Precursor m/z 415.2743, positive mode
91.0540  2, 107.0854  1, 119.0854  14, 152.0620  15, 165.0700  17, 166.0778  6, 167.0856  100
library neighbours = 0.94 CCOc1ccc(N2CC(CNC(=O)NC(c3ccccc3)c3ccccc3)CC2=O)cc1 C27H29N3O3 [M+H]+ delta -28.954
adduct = [M+H]+
formula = C28H34N2O
fragments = 167.0856 C13H11+, 166.0778 C13H10+, 165.0700 C13H9+, 119.0854 C9H11+
groups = tertiary amine, benzene ring, piperazine
smiles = c1cccc(CCCN2CCN(CCOC(c3ccccc3)c3ccccc3)CC2)c1
instrument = Orbitrap ID-X
collision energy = 60% (normalized)
